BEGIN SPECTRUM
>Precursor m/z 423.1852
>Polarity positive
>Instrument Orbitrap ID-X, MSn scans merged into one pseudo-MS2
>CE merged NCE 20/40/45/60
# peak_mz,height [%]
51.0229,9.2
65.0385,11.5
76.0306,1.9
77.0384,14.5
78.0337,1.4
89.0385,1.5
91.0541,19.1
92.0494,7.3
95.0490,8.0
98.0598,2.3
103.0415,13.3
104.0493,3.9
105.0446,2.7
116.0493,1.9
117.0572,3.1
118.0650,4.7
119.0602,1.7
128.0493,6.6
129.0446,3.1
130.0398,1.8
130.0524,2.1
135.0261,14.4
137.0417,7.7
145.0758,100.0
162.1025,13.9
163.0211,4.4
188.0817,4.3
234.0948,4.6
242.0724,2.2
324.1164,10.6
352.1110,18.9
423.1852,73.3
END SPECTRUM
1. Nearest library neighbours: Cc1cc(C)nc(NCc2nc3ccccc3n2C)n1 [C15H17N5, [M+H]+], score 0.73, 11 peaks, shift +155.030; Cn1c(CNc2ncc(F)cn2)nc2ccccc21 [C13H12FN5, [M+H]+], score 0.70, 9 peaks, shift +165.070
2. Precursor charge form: [M+H]+
3. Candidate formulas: C21H20F2N8 (+0.1 ppm), C23H26N4O2S (+0.7 ppm), C18H29F2N2O5P (-0.7 ppm), C13H27FN10OS2 (-3.7 ppm), C12H28F2N6O6S (+4.8 ppm); 82 CHNOPSFCl formulas within 5 ppm
4. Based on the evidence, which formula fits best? C23H26N4O2S
5. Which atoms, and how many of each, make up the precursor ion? C23H27N4O2S+
6. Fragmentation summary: 352.1110 C19H18N3O2S+; 145.0758 C9H9N2+; 77.0384 C6H5+
7. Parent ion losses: C4H9N (pyrrolidine) to 352.1110
8. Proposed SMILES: Cn1c(CNC(=O)C2CCc3sc(C(=O)N4CCCC4)cc3C2)nc2ccccc21
